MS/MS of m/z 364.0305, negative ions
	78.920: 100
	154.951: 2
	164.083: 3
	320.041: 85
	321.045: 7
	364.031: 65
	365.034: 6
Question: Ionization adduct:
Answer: [M-H]-
Question: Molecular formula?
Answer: C15H16BrN3O3
Question: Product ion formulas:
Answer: 320.041 C14H15BrN3O-; 164.083 C8H10N3O-; 78.920 Br-
Question: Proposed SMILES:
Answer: Cn1cc(CCCNC(=O)c2cc(Br)cc(C(=O)O)c2)cn1
Question: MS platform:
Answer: Bruker timsTOF Pro 2
Question: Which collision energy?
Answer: 20/40/60 eV combined
Question: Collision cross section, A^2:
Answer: 175.2
